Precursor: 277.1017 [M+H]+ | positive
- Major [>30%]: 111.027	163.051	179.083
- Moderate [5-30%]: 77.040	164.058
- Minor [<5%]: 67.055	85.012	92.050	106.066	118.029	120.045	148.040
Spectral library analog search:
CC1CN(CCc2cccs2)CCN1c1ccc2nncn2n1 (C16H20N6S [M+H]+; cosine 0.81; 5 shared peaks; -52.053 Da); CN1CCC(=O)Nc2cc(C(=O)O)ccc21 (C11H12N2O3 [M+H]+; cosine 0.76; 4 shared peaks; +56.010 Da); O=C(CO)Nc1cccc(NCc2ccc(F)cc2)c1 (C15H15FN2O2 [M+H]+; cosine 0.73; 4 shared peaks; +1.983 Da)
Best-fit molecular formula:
C14H16N2O2S
Molecular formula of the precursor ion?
C14H17N2O2S+
Fragment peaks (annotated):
179.083 C9H11N2O2+, 164.058 C8H8N2O2+, 163.051 C8H7N2O2+, 148.040 C8H6NO2+, 111.027 C6H7S+, 77.040 C6H5+
Key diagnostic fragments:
77.040 = phenyl
Connectivity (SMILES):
COc1ccc(C(N)=O)cc1NCCc1cccs1
Instrument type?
Bruker timsTOF Pro 2
Energy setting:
20/40/60 eV combined
CCS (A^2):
164.3
